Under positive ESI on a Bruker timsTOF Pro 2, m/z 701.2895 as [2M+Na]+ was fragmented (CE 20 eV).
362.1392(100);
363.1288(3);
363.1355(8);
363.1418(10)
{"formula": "C18H18FN5O"}
